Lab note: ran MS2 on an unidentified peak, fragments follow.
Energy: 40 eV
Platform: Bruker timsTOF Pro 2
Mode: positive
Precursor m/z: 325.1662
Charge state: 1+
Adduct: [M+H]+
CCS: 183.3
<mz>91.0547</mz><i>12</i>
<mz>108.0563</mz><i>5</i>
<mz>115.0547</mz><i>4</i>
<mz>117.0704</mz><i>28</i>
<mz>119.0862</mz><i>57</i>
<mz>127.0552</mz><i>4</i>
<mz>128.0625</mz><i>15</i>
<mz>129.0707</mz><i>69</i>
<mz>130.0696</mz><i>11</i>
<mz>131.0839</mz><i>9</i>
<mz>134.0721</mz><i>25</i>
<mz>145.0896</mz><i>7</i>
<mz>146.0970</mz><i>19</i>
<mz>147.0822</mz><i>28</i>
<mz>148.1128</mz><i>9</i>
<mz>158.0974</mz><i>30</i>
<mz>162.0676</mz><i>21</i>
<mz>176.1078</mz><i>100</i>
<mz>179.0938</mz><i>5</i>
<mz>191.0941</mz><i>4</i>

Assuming [M+H]+, subtracting the adduct gives 325.1662 - 1.0073 = 324.1589 Da for the neutral.
Mass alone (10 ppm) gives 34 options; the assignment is C18H20N4O2, error +0.9 ppm, RDBE 11.
Assign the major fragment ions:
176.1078 C11H14NO+, loss of C7H7N3O
158.0974 C11H12N+, loss of C7H9N3O2
147.0822 C10H11O+, loss of C8H10N4O
129.0707 C10H9+, loss of C8H12N4O2
119.0862 C9H11+, loss of C9H10N4O2
Answer: C18H20N4O2, Cn1cc(-c2cc(CN3CCc4ccccc4C3CO)on2)cn1
